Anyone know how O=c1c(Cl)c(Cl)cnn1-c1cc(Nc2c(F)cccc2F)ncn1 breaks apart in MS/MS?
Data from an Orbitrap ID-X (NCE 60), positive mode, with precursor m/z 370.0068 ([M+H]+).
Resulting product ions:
Mass | abundance | Annotation
--- | --- | ---
152.0306 | 79 | 
155.0115 | 5 | 
159.0356 | 2 | 
163.9777 | 74 | 
164.9617 | 27 | C4H3Cl2N2O+
177.0460 | 5 | 
179.0416 | 100 | 
180.0256 | 67 | 
190.9886 | 6 | 
191.9722 | 2 | 
